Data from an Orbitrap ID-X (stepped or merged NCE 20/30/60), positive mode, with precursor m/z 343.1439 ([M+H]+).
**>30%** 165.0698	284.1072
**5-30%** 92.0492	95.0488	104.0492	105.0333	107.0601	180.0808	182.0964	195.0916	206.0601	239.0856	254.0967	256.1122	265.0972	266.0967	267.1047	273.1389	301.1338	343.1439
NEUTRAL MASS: 342.1368
FORMULA: C22H18N2O2
GROUPS: lactam, benzene ring
SMILES: CC1=NN(c2ccccc2)C(=O)C(c2ccccc2)(c2ccccc2)O1
